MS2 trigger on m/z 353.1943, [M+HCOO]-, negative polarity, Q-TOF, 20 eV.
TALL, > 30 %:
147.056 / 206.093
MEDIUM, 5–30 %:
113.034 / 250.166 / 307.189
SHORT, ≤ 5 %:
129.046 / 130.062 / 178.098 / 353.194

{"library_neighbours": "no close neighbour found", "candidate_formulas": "C14H24N6O2 (+0.1 ppm), C14H32N2OS2 (+1.6 ppm), C14H29FN2O2S (+8.8 ppm); 17 CHNOPSFCl formulas within 10 ppm", "formula": "C14H24N6O2", "smiles": "CNC(=O)NCC(=O)N1CCCC(c2nncn2C(C)C)C1"}
